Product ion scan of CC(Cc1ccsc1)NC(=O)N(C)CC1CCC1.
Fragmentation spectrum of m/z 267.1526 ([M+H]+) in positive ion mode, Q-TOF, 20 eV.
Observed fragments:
productMz 69.070 height 1000 ann C5H9+ | productMz 97.011 height 92 ann C5H5S+ | productMz 100.113 height 293 ann C6H14N+ | productMz 125.043 height 394 ann C7H9S+ | productMz 126.092 height 771 ann C7H12NO+ | productMz 143.119 height 383 ann C7H15N2O+ | productMz 169.134 height 271 ann C9H17N2O+ | productMz 267.153 height 547 ann C14H23N2OS+
Collision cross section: 159.9
